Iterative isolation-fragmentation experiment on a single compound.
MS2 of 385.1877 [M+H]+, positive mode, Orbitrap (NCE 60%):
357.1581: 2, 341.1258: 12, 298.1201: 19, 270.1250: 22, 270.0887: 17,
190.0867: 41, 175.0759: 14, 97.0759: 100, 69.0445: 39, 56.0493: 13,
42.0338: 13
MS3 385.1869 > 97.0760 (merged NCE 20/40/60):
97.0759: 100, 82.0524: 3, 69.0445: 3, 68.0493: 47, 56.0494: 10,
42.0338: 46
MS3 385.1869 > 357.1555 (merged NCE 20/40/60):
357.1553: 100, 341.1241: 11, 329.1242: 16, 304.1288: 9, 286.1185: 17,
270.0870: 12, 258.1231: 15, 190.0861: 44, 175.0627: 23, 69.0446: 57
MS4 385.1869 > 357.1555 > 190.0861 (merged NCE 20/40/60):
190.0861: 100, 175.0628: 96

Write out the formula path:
C20H25N4O4+ -(C2H4)-> C18H21N4O4+
Q: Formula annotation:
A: C20H24N4O4
Q: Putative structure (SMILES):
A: CCn1c(=O)c2c(nc(C=Cc3ccc(OC)c(OC)c3)n2C)n(CC)c1=O
Q: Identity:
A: Istradefylline
